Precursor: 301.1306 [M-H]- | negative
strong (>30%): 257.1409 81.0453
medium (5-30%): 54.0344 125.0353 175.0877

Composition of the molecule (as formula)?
C15H18N4O3
Key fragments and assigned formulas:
257.1409 C14H17N4O-, 125.0353 C5H5N2O2-, 81.0453 C4H5N2-
What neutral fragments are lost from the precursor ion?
CO2 (carbon dioxide) to 257.1409
Translate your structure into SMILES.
c1(C(=O)O)cnn(C)c1C(=O)Nc1cccc(N(C)C)c1C
Which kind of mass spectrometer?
Orbitrap ID-X
CE:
30% (normalized)
